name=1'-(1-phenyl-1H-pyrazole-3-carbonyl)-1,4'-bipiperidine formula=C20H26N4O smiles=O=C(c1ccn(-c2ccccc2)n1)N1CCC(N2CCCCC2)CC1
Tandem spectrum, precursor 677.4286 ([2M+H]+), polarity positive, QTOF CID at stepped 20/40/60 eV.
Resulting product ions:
DOMINANT [>30%] at m/z 339.219.
INTERMEDIATE [5-30%] at m/z 171.057; 254.129; 256.143.
